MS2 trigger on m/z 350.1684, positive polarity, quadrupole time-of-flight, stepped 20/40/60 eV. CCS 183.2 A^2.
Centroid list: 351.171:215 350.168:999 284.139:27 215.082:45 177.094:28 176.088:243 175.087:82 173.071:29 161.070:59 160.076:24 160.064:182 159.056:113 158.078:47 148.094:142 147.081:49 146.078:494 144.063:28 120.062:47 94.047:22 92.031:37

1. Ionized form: [M+H]+
2. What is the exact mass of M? 349.1602
3. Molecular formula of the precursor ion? C18H22F2N3O2+
4. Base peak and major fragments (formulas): 176.088 C8H12F2NO+; 160.064 C9H8N2O+; 159.056 C9H7N2O+; 148.094 C7H12F2N+; 146.078 C7H10F2N+
5. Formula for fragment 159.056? C9H7N2O+
6. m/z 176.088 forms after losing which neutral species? C10H10N2O
7. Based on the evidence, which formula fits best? C18H21F2N3O2
8. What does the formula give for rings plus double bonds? 9
9. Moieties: amide; methoxy; tertiary amine; benzene ring; pyridine; piperidine
10. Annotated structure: COc1ccc(NC(=O)C2CCN(CC(F)F)CC2)c2cccnc12
